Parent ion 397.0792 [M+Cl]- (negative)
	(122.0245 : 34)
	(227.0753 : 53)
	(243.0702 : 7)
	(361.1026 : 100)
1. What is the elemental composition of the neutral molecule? C18H19FN2O3S
2. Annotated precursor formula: C18H19ClFN2O3S-
3. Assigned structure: Cc1cc(C(=O)Nc2ccc(S(=O)(=O)N3CCCC3)cc2)ccc1F
4. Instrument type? Orbitrap ID-X
5. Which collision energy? stepped or merged NCE 15/20/60
